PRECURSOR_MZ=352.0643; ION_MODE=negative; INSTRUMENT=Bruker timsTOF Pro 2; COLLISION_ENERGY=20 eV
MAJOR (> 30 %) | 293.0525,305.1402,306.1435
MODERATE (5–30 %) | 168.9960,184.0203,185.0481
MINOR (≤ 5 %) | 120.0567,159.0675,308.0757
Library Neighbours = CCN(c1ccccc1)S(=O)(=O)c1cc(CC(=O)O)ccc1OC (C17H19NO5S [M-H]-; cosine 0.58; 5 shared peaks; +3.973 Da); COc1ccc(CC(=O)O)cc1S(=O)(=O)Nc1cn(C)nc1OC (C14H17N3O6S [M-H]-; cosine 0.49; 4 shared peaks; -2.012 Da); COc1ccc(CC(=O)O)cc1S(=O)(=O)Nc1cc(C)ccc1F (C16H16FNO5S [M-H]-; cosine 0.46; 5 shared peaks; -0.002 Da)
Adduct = [M-H]-
Neutral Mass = 353.0733
Formula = C16H16FNO5S
Fragments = 308.0757 C15H15FNO3S-, 168.9960 C7H5O3S-
Neutral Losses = CO2 (carbon dioxide) to 308.0757
Smiles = COc1ccc(CC(=O)O)cc1S(=O)(=O)N(C)c1ccc(F)cc1
